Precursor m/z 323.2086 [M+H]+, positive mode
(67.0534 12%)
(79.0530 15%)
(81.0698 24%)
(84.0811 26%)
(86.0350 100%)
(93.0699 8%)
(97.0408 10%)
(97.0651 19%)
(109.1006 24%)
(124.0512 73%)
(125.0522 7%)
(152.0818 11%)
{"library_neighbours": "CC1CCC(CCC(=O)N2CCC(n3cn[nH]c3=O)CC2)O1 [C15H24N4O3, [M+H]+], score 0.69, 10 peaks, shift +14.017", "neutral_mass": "322.2005", "formula": "C16H26N4O3", "smiles": "CC1(C)CC(C(=O)N2CCC(n3cn[nH]c3=O)CC2)C(C)(C)O1", "instrument": "Bruker timsTOF Pro 2", "collision_energy": "60 eV", "ccs": "175.1"}
